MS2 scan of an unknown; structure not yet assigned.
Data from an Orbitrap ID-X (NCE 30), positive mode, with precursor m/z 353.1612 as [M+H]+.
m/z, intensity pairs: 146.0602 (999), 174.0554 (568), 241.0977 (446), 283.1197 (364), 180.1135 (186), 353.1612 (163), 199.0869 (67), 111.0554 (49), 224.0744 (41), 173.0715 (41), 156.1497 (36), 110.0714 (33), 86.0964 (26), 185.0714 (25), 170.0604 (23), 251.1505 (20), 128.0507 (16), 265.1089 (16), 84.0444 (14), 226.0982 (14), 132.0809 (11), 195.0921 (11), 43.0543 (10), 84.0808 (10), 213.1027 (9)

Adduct [M+H]+ -> M = 353.1612 - 1.0073 = 352.1539 Da
The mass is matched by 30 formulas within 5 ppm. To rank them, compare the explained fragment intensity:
C19H20N4O3 +1.1 ppm, 98%
C13H21N8O2P +4.0 ppm, 98%
C14H21ClN8O +3.5 ppm, 97%
C12H20N10OS -0.9 ppm, 77%
C16H21FN4O4 -2.2 ppm, 71%
Parsimony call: C19H20N4O3 (+1.1 ppm, RDBE 12) beats C13H21N8O2P, which covers the fragments equally but needs more heteroatom kinds.
Working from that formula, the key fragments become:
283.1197 C15H15N4O2+, loss of C4H6O
241.0977 C14H13N2O2+, loss of C5H8N2O
199.0869 C12H11N2O+, loss of C7H10N2O2
180.1135 C9H14N3O+, loss of C10H7NO2
173.0715 C10H9N2O+, loss of C9H12N2O2
111.0554 C5H7N2O+, loss of C14H14N2O2
110.0714 C5H8N3+, loss of C14H13NO3
Conclusion: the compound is c1(C(=O)N2CCOC(c3noc(C(C)C)n3)C2)ccc2ccccc2n1, formula C19H20N4O3.
